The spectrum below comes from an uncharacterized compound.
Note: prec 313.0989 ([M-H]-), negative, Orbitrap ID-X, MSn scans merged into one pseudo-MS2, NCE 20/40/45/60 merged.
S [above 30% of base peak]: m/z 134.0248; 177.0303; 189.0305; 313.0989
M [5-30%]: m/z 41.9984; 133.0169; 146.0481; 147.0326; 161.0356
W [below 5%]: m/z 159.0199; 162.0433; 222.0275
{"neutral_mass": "314.1067", "formula": "C17H15FN2O3", "smiles": "CC(CNC(=O)c1cccc2[nH]c(=O)oc12)c1cccc(F)c1"}
